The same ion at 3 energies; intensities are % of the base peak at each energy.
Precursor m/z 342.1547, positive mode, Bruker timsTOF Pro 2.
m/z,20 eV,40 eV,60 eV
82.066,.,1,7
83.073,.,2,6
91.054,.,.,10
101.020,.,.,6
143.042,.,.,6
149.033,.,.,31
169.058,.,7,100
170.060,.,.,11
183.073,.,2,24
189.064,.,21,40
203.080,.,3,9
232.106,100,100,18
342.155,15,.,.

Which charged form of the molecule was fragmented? [M+H]+. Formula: C15H18F3N5O. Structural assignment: FC(F)(F)c1cc(C2CCCN(Cc3nnc(C4CC4)o3)C2)n[nH]1.
